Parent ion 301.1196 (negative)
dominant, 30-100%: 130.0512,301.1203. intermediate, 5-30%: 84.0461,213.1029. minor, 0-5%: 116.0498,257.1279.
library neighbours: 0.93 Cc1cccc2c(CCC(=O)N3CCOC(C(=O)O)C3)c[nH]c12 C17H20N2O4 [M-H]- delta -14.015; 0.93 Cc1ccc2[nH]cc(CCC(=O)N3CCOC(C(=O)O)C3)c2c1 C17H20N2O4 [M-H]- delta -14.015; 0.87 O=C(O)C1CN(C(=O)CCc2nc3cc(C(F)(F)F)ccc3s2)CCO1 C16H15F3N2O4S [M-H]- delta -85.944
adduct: [M-H]-
formula: C16H18N2O4
fragments: 213.1029 C13H13N2O-; 130.0512 C5H8NO3-; 84.0461 C4H6NO-
groups: carboxylic acid, amide, benzene ring, indole, morpholine
smiles: O=C(O)C1CN(C(=O)CCc2c[nH]c3ccccc23)CCO1
instrument: Bruker timsTOF Pro 2
collision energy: stepped 20/40/60 eV
ccs: 164.7
